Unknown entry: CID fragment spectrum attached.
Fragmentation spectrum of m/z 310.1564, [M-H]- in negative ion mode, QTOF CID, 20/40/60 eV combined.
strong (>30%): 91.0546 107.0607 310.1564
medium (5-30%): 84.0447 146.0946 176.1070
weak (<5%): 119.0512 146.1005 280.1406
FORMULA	C18H21N3O2
GROUPS	urea; benzene ring; pyridine; morpholine
SMILES	Cc1cc(NC(=O)N2CCOC(Cc3ccccc3)C2)ccn1
